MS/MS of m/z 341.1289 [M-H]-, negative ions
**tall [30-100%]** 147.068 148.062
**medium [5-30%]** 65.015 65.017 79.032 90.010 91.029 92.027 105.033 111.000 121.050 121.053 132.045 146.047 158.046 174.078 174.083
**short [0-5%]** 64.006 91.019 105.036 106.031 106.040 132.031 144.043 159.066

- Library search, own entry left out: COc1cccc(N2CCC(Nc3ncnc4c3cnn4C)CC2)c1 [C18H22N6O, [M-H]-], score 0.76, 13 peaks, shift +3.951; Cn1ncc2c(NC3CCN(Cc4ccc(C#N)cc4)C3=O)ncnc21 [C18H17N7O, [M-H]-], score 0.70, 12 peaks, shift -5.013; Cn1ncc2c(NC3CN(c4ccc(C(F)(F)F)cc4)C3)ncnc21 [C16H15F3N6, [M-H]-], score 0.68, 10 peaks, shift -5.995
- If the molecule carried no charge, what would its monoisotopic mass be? 342.1360
- Formulas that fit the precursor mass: C17H19ClN6 (+0.6 ppm), C16H29Cl2FS (+3.1 ppm), C13H26O8S (+3.9 ppm), C18H14N8 (+5.9 ppm), C11H21ClF2N6O2 (-6.1 ppm); 64 CHNOPSFCl formulas within 10 ppm
- Molecular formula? C17H19ClN6
- Main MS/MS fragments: 174.078 C8H8N5-; 148.062 C6H6N5-; 147.068 C7H7N4-
- Give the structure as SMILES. CN1CCC(Nc2ncnc3c2cnn3C)C1c1ccc(Cl)cc1
- Instrument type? Bruker timsTOF Pro 2
- Which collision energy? 60 eV
- CCS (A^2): 184.7
